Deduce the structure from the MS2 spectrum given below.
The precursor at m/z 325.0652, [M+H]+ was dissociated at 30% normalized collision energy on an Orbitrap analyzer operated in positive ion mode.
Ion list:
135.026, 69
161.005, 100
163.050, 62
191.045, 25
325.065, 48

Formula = C17H12N2O3S
Smiles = O=C1COc2ccc(NC(=O)c3cc4ccccc4s3)cc2N1
